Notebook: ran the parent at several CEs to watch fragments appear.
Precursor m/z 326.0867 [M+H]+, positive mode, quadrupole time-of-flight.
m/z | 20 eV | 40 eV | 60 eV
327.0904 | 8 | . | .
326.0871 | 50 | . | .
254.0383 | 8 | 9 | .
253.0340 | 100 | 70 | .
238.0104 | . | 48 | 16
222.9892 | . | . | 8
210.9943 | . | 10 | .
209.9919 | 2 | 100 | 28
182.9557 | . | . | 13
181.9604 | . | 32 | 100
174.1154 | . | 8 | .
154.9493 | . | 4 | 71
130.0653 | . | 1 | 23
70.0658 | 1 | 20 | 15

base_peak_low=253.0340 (C11H14BrN2+); base_peak_high=181.9604 (C7H5BrN+)
{"fragments": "253.0340 C11H14BrN2+; 238.0104 C10H11BrN2+; 209.9919 C9H9BrN+; 181.9604 C7H5BrN+; 154.9493 C6H4Br+; 130.0653 C9H8N+; 70.0658 C4H8N+", "formula": "C14H20BrN3O", "smiles": "CNC(=O)CCN1CCN(c2cccc(Br)c2)CC1"}
